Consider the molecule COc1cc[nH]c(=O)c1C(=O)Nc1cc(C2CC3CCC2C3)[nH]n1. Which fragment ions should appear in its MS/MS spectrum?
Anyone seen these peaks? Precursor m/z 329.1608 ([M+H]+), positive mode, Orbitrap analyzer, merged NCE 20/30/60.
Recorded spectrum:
(56.0496; 4)
(84.0557; 4)
(94.0288; 2)
(95.0856; 6)
(126.0551; 2)
(152.0343; 38)
(170.0450; 100)
(178.1340; 49)
(311.1506; 3)
(329.1609; 36)
